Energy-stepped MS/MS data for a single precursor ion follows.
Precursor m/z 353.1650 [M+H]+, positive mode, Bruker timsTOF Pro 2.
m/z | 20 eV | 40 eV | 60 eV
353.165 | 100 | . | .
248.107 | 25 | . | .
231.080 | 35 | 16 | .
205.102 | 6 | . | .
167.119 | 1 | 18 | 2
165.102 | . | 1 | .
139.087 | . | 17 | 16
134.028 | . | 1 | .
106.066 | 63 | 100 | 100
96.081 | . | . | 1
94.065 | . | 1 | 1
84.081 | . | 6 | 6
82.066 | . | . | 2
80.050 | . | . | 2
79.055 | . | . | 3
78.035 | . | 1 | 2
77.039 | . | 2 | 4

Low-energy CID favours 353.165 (C16H25N4O3S+), whereas high-energy CID favours 106.066 (C7H8N+).
Product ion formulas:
248.107 C9H18N3O3S+, 231.080 C9H15N2O3S+, 167.119 C9H15N2O+, 139.087 C7H11N2O+, 106.066 C7H8N+
Which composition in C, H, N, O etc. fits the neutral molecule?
C16H24N4O3S
In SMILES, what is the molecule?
O=C(NCCc1ccncc1)N1CCCC(N2CCCS2(=O)=O)C1
